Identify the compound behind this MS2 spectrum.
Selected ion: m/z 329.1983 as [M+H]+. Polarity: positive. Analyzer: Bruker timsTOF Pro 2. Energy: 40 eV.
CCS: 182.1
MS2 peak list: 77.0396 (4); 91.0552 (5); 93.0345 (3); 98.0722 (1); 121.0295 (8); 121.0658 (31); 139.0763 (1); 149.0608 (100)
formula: C18H24N4O2
smiles: CCOc1cccc(C(=O)N2CCC(c3nncn3CC)CC2)c1
name: 1-(3-ethoxybenzoyl)-4-(4-ethyl-4H-1,2,4-triazol-3-yl)piperidine
